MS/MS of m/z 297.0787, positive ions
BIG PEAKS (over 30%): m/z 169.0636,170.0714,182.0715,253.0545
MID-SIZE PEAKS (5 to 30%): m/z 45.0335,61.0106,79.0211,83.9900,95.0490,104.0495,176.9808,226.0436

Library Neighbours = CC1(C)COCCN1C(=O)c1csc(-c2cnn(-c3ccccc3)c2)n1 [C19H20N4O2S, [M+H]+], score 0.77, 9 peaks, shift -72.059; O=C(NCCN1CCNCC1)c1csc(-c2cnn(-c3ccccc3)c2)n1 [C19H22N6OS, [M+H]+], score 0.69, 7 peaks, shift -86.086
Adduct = [M+H-2H2O]+
Neutral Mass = 332.0928
Candidate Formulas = C17H17ClN2O3 (-0.7 ppm), C9H21ClN4O5S (+1.3 ppm), C9H17N8O2PS (-2.2 ppm), C10H23Cl2N4O2P (-3.1 ppm); 37 CHNOPSFCl formulas within 5 ppm
Formula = C17H17ClN2O3
Fragments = 104.0495 C7H6N+, 45.0335 C2H5O+
Smiles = N(C(=O)c1ccnc(OC2CCOC2)c1)c1cc(Cl)ccc1C
Instrument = Orbitrap ID-X
Collision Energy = NCE 60%
